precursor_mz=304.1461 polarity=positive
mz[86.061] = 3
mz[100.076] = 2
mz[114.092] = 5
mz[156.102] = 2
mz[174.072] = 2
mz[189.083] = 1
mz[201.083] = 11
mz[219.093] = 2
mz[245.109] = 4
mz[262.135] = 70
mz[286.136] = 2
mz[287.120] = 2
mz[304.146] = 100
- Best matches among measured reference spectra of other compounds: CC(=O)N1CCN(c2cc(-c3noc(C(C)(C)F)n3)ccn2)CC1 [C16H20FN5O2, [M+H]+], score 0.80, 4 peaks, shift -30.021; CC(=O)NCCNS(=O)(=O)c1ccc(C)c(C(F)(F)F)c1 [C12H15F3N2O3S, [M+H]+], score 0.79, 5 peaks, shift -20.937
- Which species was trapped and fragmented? [M+H]+
- Neutral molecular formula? C16H18FN3O2
- Annotated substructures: amide, aniline nitrogen, nitrile, benzene ring, piperidine, morpholine, aryl fluoride
- Enter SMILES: CC(=O)N1CCOC2CCN(c3ccc(F)cc3C#N)CC21
- Instrument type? Bruker timsTOF Pro 2
- Energy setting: 20 eV
- Collision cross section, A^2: 164.3
